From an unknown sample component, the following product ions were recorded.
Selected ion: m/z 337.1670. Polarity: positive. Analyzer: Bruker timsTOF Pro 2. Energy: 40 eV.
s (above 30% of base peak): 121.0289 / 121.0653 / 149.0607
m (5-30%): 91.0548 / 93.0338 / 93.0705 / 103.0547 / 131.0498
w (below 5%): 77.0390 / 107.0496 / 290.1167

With [M+H]+ as the ion type, we get M = 337.1670 - 1.0073 = 336.1597.
Against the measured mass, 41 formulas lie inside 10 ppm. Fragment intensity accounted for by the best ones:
C12H20N10S +1.2 ppm, 100%
C19H20N4O2 +3.3 ppm, 100%
C14H21ClN8 +5.8 ppm, 100%
C18H24O6 +7.2 ppm, 100%
Tie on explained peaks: C19H20N4O2 vs C18H24O6. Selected C19H20N4O2 at +3.3 ppm, RDBE 12.
Key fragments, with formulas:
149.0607 C9H9O2+, loss of C10H12N4
131.0498 C9H7O+, loss of C10H14N4O
121.0653 C8H9O+, loss of C11H12N4O
121.0289 C7H5O2+, loss of C12H16N4
103.0547 C8H7+, loss of C11H14N4O2
93.0705 C7H9+, loss of C12H12N4O2
93.0338 C6H5O+, loss of C13H16N4O
91.0548 C7H7+, loss of C12H14N4O2
77.0390 C6H5+, loss of C13H16N4O2; phenyl
Structural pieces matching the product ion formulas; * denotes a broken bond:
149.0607 *C(=O)c1ccccc1OCC
121.0653 *c1ccccc1OCC
121.0289 *Oc1ccccc1C(*)=O
93.0338 *Oc1ccccc1*
Compound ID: 2-ethoxy-N-[2-(4-ethyl-4H-1,2,4-triazol-3-yl)phenyl]benzamide; molecular formula C19H20N4O2; SMILES CCOc1ccccc1C(=O)Nc1ccccc1-c1nncn1CC
